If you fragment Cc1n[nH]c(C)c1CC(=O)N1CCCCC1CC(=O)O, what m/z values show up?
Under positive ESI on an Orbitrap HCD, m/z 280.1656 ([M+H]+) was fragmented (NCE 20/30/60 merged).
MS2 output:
42.0338:2[C2H4N+] 56.0493:3[C3H6N+] 68.0492:11[C4H6N+] 69.0570:5[C4H7N+] 84.0805:83[C5H10N+] 109.0757:100[C6H9N2+] 137.0708:4[C7H9N2O+] 144.1019:89[C7H14NO2+] 155.0815:4 220.1447:17[C12H18N3O+] 262.1554:7[C14H20N3O2+] 280.1660:53[C14H22N3O3+]
